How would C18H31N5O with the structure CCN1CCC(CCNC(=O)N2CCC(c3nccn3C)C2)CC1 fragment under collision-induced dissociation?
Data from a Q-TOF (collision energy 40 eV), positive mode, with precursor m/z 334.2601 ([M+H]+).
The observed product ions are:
abundant, above 30% of base peak at m/z 152.119 183.150.
less abundant, 5-30% at m/z 123.092 135.092 140.144 178.098.
